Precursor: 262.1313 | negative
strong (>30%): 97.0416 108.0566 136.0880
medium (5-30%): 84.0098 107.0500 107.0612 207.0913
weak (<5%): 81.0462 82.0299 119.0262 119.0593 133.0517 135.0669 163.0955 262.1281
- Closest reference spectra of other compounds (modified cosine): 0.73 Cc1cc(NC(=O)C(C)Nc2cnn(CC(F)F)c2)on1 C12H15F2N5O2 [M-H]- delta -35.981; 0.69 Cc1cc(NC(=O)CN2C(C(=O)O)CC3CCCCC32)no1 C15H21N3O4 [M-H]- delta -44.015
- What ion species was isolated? [M-H]-
- So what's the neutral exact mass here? 263.1382
- Which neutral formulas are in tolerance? C12H17N5O2 (+1.3 ppm), C10H22N3O3P (-4.9 ppm), C7H17F4N5O (+6.3 ppm); 8 CHNOPSFCl formulas within 10 ppm
- what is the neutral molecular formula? C12H17N5O2
- Major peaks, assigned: 136.0880 C7H10N3-, 108.0566 C5H6N3-, 107.0612 C6H7N2-, 97.0416 C4H5N2O-
- Suggested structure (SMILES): CCn1cc(NC(C)C(=O)Nc2cc(C)no2)cn1
- Which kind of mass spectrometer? Bruker timsTOF Pro 2
- Collision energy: 40 eV
- Collision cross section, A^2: 167.2
